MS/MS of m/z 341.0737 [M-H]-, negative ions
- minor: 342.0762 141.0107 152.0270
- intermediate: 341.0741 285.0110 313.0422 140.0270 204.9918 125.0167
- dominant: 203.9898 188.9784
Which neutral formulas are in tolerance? C15H16ClF5O (0.0 ppm), C10H16F2N4O5S (+0.1 ppm), C15H19ClN2O3S (+1.4 ppm), C10H17ClF2N6OS (-9.2 ppm); 107 CHNOPSFCl formulas within 10 ppm
What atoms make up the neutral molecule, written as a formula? C15H19ClN2O3S
Which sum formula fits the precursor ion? C15H18ClN2O3S-
Neutral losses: C2H4 (ethylene) to 313.0422
Which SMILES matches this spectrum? c1ccc(Cl)c(C)c1S(=O)(=O)NC1CCC(=O)NC12CCC2
Which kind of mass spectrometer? Bruker timsTOF Pro 2
Energy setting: 40 eV
CCS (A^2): 174.5
